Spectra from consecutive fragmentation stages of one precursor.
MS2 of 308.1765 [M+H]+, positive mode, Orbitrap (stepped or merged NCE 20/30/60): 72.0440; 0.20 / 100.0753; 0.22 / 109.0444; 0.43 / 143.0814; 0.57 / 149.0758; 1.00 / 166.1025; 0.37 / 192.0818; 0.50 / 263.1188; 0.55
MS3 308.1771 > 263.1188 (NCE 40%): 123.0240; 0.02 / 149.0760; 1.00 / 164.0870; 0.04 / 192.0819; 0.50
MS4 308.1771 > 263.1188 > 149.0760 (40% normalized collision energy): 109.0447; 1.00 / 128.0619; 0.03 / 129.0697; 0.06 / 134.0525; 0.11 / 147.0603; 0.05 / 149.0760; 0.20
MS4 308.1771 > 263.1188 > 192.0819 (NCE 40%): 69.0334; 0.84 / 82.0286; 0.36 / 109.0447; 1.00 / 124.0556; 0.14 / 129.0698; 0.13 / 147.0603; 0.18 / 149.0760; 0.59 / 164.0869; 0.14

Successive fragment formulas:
C16H23FN3O2+ -(C2H7N)-> C14H16FN2O2+ -(C4H6N2O2)-> C10H10F+
C16H23FN3O2+ -(C2H7N)-> C14H16FN2O2+ -(C3H5NO)-> C11H11FNO+
formula	C16H22FN3O2
smiles	CN(C)C(=O)CCNC(=O)N1CCCC1c1cccc(F)c1
